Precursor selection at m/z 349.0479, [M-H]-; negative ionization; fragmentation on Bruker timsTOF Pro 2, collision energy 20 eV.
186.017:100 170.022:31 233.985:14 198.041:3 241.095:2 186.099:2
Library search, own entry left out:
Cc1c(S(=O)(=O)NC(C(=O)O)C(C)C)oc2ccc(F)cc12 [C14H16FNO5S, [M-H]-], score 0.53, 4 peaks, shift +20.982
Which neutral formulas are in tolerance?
C13H13F3N2O4S (+1.0 ppm), C15H12ClFN4O3 (-8.6 ppm), C9H20Cl2N4O4S (-8.7 ppm); 134 CHNOPSFCl formulas within 10 ppm
Provide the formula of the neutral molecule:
C13H13F3N2O4S
Precursor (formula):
C13H12F3N2O4S-
What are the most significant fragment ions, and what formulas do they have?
233.985 C8H3F3NO2S-, 170.022 C8H3F3N-
Library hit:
2-[N-propyl-2-cyano-4-(trifluoromethyl)benzenesulfonamido]acetic acid
Report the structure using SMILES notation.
C(CC)N(CC(=O)O)S(=O)(=O)c1ccc(C(F)(F)F)cc1C#N
